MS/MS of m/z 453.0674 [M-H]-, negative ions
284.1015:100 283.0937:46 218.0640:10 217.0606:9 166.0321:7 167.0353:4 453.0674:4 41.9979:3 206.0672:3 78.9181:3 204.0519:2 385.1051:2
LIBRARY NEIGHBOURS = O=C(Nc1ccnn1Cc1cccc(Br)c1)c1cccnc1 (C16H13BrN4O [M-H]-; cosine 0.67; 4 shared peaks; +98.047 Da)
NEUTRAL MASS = 454.0753
FORMULA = C20H19BrN6O2
CLASS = Purines and purine derivatives
SMILES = Cn1c(=O)c2c(nc(NCc3cccnc3)n2Cc2cccc(Br)c2)n(C)c1=O
NAME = 7-[(3-bromophenyl)methyl]-1,3-dimethyl-8-(3-pyridinylmethylamino)purine-2,6-dione
INSTRUMENT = Orbitrap ID-X
COLLISION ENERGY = 30% (normalized)
